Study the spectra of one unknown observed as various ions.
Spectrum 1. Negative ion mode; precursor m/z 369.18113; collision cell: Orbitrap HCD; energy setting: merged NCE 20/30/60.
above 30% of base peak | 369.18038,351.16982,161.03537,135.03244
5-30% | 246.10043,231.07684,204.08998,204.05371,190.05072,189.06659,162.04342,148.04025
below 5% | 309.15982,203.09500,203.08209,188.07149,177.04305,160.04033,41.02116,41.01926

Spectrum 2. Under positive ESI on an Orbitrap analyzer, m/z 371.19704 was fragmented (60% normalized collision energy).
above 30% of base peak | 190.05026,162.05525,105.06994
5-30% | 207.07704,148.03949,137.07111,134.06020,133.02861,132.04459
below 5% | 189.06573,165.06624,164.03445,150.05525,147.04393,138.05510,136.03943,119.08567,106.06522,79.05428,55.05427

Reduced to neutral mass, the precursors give 370.1884 from 369.18113 as [M-H]-, 370.1898 from 371.19704 as [M+H]+.
Q: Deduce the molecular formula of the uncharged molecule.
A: C21H26N2O4
Q: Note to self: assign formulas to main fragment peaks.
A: from the [M+H]+ precursor, 190.05026 C10H8NO3+; 162.05525 C9H8NO2+; 134.06020 C8H8NO+; 133.02861 C8H5O2+; 105.06994 C8H9+
Q: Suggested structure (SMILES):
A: Cc1ccccc1CC(C)(C)NCC(O)c1ccc(O)c2c1OCC(=O)N2
